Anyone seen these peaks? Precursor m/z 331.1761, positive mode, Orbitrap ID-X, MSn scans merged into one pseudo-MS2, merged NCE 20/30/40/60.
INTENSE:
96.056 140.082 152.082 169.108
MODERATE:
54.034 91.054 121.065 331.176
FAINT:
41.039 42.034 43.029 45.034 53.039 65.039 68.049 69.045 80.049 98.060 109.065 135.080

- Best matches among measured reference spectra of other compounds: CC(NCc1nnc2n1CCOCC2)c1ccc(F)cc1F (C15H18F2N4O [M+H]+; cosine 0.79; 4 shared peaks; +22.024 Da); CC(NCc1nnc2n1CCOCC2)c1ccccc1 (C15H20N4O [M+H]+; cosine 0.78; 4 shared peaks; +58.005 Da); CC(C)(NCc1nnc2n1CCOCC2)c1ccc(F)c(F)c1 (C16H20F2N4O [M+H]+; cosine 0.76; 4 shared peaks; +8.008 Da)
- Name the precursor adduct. [M+H]+
- Best-fit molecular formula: C17H22N4O3
- What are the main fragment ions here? 169.108 C7H13N4O+; 152.082 C7H10N3O+; 140.082 C6H10N3O+; 121.065 C8H9O+; 96.056 C4H6N3+; 91.054 C7H7+; 65.039 C5H5+; 54.034 C3H4N+
- Identify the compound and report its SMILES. COc1ccccc1CCC(=O)NCc1nnc2n1CCOCC2
